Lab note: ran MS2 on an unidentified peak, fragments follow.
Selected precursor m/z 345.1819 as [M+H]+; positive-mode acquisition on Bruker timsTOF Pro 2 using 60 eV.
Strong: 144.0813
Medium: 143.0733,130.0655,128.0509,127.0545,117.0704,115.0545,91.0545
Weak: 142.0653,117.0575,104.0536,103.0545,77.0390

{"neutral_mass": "344.1736", "precursor_ion": "C19H25N2O4+", "fragments": "144.0813 C10H10N+; 143.0733 C10H9N+; 130.0655 C9H8N+; 128.0509 C9H6N+; 115.0545 C9H7+", "diagnostic_ions": "130.0655 = indolylmethyl (quinolinium), 77.0390 = phenyl", "formula": "C19H24N2O4", "rdbe": "9", "groups": "ester; amide; alcohol; benzene ring; indole; piperidine", "smiles": "CCOC(=O)C1(O)CCN(C(=O)Cn2cc(C)c3ccccc32)CC1", "name": "ethyl 4-hydroxy-1-[2-(3-methyl-1H-indol-1-yl)acetyl]piperidine-4-carboxylate"}
